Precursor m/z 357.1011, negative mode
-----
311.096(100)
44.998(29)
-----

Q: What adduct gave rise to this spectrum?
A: [M+HCOO]-
Q: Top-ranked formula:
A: C18H17ClN2O
Q: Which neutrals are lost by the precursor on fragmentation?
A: CH2O2 (formic acid from the adduct) to 311.096
Q: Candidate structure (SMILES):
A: O=C(CCc1ccc2cc[nH]c2c1)NCc1cccc(Cl)c1
Q: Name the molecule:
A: N-[(3-CHLOROPHENYL)METHYL]-3-(1H-INDOL-6-YL)PROPANAMIDE
Q: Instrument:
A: Orbitrap ID-X
Q: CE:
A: NCE 20%
